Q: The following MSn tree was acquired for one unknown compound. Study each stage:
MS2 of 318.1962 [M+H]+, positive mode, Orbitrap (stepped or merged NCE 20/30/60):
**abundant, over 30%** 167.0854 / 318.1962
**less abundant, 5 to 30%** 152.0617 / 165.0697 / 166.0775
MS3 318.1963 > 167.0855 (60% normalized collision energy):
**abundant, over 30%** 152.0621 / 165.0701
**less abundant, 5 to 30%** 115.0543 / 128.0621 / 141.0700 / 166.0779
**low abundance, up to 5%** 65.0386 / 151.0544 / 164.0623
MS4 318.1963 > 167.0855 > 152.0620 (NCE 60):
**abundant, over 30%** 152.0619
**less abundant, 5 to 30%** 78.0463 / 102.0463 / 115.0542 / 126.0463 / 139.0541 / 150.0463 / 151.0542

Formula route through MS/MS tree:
C21H24N3+ -(C8H13N3)-> C13H11+ -(CH3)-> C12H8+
What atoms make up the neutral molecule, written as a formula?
C21H23N3
Tentative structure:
Cc1cnn(CC2CN(C(c3ccccc3)c3ccccc3)C2)c1
